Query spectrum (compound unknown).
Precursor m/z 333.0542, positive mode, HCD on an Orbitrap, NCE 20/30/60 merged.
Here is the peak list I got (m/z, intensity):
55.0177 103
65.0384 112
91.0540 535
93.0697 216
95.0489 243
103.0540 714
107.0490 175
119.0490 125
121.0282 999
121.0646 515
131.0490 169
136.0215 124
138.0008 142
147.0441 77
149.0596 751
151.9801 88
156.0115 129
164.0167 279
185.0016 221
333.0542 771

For [M+H]+ the neutral molecule weighs 333.0542 - 1.0073 = 332.0469.
Candidate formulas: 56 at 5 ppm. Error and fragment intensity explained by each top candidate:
C15H12N2O5S +0.7 ppm, 100%
C13H14F2N2O2S2 +1.3 ppm, 100%
C12H13FN2O6S -2.7 ppm, 100%
Candidate C15H12N2O5S preferred (+0.7 ppm, RDBE 11); candidates such as C13H14F2N2O2S2 achieve the same coverage only with more heteroatom kinds.
Can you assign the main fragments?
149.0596 C9H9O2+, loss of C6H4N2O3S
121.0646 C8H9O+, loss of C7H4N2O4S
121.0282 C7H5O2+, loss of C8H8N2O3S
103.0540 C8H7+, loss of C7H6N2O5S
91.0540 C7H7+, loss of C8H6N2O5S
It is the C15H12N2O5S compound drawn as s1ccc2c1c(=O)n(O)c(=O)n2CC1COc2ccccc2O1.
